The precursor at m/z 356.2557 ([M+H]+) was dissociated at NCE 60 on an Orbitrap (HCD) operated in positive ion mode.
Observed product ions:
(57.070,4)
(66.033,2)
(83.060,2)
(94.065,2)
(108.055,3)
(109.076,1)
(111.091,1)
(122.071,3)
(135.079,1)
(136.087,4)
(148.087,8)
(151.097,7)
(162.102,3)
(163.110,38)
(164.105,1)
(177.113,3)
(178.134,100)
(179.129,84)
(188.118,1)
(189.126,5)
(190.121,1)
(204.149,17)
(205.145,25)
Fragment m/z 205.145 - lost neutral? C8H13N3
Which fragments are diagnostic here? 57.070 = butyl cation
What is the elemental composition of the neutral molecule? C19H29N7
Structural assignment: CCNc1cc(C)nc(N2CCN(c3ccc(C(C)(C)C)nn3)CC2)n1
State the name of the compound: 2-[4-(6-tert-butylpyridazin-3-yl)piperazin-1-yl]-N-ethyl-6-methylpyrimidin-4-amine
